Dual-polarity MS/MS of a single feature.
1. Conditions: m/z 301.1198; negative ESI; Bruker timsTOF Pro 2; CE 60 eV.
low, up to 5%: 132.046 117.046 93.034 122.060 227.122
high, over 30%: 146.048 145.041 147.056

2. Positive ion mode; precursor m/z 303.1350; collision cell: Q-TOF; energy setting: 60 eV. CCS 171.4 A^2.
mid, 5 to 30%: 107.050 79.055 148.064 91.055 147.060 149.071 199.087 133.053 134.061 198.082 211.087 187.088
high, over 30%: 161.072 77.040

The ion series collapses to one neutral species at 302.1271 from 301.1198 as [M-H]-, 302.1277 from 303.1350 as [M+H]+.
From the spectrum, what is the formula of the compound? C16H18N2O4. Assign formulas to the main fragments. from the [M+H]+ precursor, 161.072 C9H9N2O+, 148.064 C8H8N2O+, 107.050 C7H7O+, 79.055 C6H7+, 77.040 C6H5+. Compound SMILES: Cc1ccc2oc(N3CC4COCCC4(C(=O)O)C3)nc2c1. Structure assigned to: rac-(3aR,7aR)-2-(5-methyl-1,3-benzoxazol-2-yl)-octahydropyrano[3,4-c]pyrrole-7a-carboxylic acid.
